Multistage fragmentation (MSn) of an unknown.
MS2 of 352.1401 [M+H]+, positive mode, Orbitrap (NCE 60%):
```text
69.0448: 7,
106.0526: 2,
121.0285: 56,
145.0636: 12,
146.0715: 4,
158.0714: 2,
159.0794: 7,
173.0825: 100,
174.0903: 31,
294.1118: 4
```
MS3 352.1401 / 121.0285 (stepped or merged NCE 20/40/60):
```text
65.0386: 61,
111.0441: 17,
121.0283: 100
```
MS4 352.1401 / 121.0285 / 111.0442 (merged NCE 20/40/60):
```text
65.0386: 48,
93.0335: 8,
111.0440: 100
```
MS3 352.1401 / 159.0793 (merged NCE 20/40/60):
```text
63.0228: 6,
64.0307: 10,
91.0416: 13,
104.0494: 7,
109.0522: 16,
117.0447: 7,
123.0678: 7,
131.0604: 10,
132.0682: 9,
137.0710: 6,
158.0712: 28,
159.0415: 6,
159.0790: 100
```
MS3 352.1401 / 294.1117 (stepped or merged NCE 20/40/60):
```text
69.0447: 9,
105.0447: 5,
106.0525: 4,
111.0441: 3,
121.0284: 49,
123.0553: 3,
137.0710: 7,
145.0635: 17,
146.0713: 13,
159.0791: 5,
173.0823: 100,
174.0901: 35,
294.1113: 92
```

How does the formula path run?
C18H18N5O3+, minus C11H13N5O gives C7H5O2+
C18H18N5O3+, minus C9H9N2O3 gives C9H9N3+
{"formula": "C18H17N5O3", "smiles": "NC(=O)COc1ccc(C(=O)NCc2ccnc(-n3ccnc3)c2)cc1"}
